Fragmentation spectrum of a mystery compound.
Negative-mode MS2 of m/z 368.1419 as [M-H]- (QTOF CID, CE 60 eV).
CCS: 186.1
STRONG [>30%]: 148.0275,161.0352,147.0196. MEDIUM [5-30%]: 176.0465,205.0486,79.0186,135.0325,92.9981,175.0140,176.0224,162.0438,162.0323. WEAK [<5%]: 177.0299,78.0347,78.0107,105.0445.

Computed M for [M-H]-: 368.1419 + 1.0073 = 369.1492
77 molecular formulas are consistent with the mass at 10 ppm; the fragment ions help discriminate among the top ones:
C20H20FN3O3 +0.8 ppm, 100%
C17H21F2N3O4 -2.3 ppm, 100%
C12H19N9O5 -4.7 ppm, 100%
No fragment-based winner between C20H20FN3O3 and C12H19N9O5; C20H20FN3O3 is assigned (+0.8 ppm, RDBE 12).
Fragment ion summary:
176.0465 C8H6N3O2-, loss of C12H13FO
176.0224 C8H4N2O3-, loss of C12H15FN
175.0140 C8H3N2O3-, loss of C12H16FN
161.0352 C8H5N2O2-, loss of C12H14FNO
148.0275 C7H4N2O2-, loss of C13H15FNO
147.0196 C7H3N2O2-, loss of C13H16FNO
Annotated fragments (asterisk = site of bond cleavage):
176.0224 *C(=O)c1c(C)oc2nc[nH]c(=O)c12
175.0140 *C(=O)c1c(C)oc2nc[nH]c(=O)c12
148.0275 *c1c(C)oc2nc[nH]c(=O)c12
147.0196 *c1c(C)oc2nc[nH]c(=O)c12
So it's Cc1oc2nc[nH]c(=O)c2c1C(=O)NCC1(c2ccc(F)cc2)CCCC1, which fits C20H20FN3O3.
